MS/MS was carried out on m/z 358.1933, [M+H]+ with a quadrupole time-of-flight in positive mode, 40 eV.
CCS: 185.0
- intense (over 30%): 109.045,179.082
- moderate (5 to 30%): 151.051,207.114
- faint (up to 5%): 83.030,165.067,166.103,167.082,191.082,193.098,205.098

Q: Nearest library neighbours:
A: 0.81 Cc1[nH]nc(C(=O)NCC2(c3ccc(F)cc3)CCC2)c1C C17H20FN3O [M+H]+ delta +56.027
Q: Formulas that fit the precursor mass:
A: C14H32ClN3O3S (+2.1 ppm), C20H24FN3O2 (+2.2 ppm), C15H30F2NO4P (-5.7 ppm), C15H22F3N7 (-8.0 ppm), C10H28N7O5P (-8.2 ppm); 47 CHNOPSFCl formulas within 10 ppm
Q: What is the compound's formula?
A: C20H24FN3O2
Q: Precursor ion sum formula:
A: C20H25FN3O2+
Q: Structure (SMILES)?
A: CCOC(=O)c1ccc(N2CCCN(Cc3ccc(F)cc3)CC2)nc1
